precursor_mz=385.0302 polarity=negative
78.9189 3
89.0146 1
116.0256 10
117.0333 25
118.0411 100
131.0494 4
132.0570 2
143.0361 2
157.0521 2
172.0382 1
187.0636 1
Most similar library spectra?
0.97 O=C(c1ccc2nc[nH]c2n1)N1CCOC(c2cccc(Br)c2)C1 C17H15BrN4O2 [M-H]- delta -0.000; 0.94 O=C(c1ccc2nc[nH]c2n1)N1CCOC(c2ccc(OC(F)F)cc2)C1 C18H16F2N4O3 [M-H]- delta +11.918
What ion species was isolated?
[M-H]-
Molecular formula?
C17H15BrN4O2
Which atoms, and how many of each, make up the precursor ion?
C17H14BrN4O2-
What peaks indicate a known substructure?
78.9189 = bromide
Rings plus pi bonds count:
12
Structural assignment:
O=C(c1ccc2[nH]cnc2n1)N1CCOC(c2ccc(Br)cc2)C1
Instrument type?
Bruker timsTOF Pro 2
Which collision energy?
60 eV
Collision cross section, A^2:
181.0
